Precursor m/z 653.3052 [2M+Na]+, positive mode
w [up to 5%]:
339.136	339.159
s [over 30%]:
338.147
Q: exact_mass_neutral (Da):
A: 315.1583
Q: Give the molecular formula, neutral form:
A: C17H21N3O3
Q: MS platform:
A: Bruker timsTOF Pro 2
Q: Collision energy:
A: 20 eV
Q: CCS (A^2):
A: 261.0
